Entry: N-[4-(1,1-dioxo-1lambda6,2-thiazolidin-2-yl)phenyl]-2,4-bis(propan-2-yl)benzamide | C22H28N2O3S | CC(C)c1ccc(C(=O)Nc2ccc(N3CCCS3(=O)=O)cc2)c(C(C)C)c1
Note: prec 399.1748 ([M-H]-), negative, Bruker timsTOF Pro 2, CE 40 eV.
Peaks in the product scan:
| m/z | Rel. Int. |
| :--- | :--- |
| 63.963 | 194 |
| 118.030 | 38 |
| 133.040 | 47 |
| 173.073 | 314 |
| 279.161 | 25 |
| 294.175 | 109 |
| 306.186 | 176 |
| 307.182 | 999 |
| 333.198 | 716 |
| 335.213 | 897 |
CCS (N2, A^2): 214.7
